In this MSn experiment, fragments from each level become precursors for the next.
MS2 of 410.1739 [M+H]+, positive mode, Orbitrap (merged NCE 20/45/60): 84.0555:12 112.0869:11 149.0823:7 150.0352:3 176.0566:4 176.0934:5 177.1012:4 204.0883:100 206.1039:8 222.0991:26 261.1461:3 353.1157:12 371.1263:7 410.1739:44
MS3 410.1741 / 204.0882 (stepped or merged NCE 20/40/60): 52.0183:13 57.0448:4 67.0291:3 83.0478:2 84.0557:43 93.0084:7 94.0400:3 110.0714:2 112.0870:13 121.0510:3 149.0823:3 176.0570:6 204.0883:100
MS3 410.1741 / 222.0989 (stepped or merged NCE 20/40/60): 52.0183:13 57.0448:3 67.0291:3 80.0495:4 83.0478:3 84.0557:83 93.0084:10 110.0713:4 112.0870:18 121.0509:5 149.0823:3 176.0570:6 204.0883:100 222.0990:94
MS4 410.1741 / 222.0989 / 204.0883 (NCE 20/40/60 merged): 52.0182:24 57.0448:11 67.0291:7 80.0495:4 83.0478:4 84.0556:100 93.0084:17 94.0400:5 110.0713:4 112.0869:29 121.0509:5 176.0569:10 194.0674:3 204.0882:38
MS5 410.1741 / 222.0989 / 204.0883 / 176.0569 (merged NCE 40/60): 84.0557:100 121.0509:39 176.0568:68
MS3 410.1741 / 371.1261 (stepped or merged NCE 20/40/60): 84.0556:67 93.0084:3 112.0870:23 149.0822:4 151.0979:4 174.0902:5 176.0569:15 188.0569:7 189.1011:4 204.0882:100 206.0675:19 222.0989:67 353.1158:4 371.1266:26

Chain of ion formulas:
C20H21FN7O2+, minus FH6N gives C20H15N6O2+
formula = C20H20FN7O2
name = elzovantinib
smiles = CCN1Cc2c(ccc(F)c2C#N)OC(C)CNC(=O)c2c(N)nn3ccc1nc23
